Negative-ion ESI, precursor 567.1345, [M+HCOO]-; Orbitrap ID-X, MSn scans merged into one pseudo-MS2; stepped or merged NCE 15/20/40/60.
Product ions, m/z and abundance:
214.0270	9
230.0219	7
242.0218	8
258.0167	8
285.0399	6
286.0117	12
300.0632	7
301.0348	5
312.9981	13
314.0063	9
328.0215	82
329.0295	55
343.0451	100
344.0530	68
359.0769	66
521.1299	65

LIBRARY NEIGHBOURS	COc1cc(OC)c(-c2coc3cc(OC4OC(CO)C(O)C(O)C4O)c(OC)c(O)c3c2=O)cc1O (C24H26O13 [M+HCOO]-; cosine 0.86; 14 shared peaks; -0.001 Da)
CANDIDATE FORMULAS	C24H26O13 (-2.0 ppm), C15H20F2N10O9 (-3.8 ppm), C29H22F4N2OS (-5.0 ppm); 295 CHNOPSFCl formulas within 5 ppm
FORMULA	C24H26O13
PRECURSOR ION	C25H27O15-
FRAGMENTS	521.1299 C24H25O13-; 359.0769 C18H15O8-; 344.0530 C17H12O8-; 343.0451 C17H11O8-; 286.0117 C14H6O7-
NEUTRAL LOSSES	CH2O2 (formic acid from the adduct) to 521.1299
SMILES	COc1cc(-c2coc3cc(OC4OC(CO)C(O)C(O)C4O)c(OC)c(O)c3c2=O)cc(O)c1OC
NAME	Iridin
REPORTED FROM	Iris domestica, Iris tectorum, Iris pseudopumila, Iris pseudacorus, among others
